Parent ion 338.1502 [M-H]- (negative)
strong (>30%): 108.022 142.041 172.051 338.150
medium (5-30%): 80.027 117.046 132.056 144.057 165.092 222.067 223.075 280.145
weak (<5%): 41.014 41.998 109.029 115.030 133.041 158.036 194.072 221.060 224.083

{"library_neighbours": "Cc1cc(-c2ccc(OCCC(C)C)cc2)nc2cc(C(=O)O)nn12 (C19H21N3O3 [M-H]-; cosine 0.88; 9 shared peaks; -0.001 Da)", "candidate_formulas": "C14H22ClN7O (+0.1 ppm), C16H25ClF3NO (-0.6 ppm), C11H22F5N3O3 (-1.9 ppm), C19H21N3O3 (-2.4 ppm), C11H23ClFN7O2 (-3.3 ppm); 23 CHNOPSFCl formulas within 5 ppm", "formula": "C19H21N3O3", "smiles": "c1(OCC(=O)Nc2nc3ccccc3[nH]2)cccc(OCCCC)c1", "instrument": "Orbitrap ID-X, MSn scans merged into one pseudo-MS2", "collision_energy": "NCE 20/30/40/60 merged"}
